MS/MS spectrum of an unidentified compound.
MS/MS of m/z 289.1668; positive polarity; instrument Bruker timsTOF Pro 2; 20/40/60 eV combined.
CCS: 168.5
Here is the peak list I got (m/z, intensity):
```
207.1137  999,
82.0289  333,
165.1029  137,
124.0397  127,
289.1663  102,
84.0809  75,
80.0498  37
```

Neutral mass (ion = [M+H]+): 289.1668 - 1.0073 = 288.1595 Da.
Taking C15H20N4O2 from the 16 candidates at 10 ppm (+3.1 ppm error, RDBE 8).
Product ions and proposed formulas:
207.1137 C11H15N2O2+, loss of C4H6N2
165.1029 C9H13N2O+, loss of C6H8N2O
124.0397 C6H6NO2+, loss of C9H15N3
84.0809 C5H10N+, loss of C10H11N3O2
82.0289 C4H4NO+, loss of C11H17N3O
Bond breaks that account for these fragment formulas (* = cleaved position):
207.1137 *CC1CCCN1C(=O)c1c(C)noc1C
124.0397 *C(=O)c1c(C)noc1C
84.0809 *CC1CCCN1*
Matched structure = 3,5-dimethyl-4-{2-[(4-methyl-1H-pyrazol-1-yl)methyl]pyrrolidine-1-carbonyl}-1,2-oxazole, C15H20N4O2, Cc1cnn(CC2CCCN2C(=O)c2c(C)noc2C)c1
